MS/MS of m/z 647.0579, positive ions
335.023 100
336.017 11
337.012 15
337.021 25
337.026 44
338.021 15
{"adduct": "[2M+Na]+", "neutral_mass": "312.0335", "formula": "C13H13ClN2O3S", "instrument": "Bruker timsTOF Pro 2", "collision_energy": "stepped 20/40 eV", "ccs": "221.9"}
